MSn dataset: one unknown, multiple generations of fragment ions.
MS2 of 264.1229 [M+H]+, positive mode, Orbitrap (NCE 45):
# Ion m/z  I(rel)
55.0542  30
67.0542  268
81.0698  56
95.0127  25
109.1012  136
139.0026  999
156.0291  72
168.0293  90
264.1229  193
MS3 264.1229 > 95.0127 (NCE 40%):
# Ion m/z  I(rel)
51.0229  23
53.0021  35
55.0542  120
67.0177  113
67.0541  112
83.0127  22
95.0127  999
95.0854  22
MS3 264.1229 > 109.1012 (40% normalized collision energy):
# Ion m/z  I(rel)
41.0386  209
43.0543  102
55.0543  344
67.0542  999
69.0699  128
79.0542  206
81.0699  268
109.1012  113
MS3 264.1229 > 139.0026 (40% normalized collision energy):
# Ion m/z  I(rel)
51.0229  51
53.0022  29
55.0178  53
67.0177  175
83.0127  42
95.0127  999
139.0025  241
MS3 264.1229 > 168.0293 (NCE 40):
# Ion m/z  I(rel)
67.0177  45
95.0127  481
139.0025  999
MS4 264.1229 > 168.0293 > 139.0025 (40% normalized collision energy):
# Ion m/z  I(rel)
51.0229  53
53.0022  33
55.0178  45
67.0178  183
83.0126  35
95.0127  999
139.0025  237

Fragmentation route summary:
C14H18NO4+ -(C9H15NO2)-> C5H3O2+
C14H18NO4+ -(C6H5NO4)-> C8H13+
C14H18NO4+ -(C8H15N)-> C6H3O4+
C14H18NO4+ -(C7H12)-> C7H6NO4+ -(CH3N)-> C6H3O4+
Formula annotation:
C14H17NO4
Annotated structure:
O=C(O)c1ccc(C(=O)N2CC3CCCCC3C2)o1
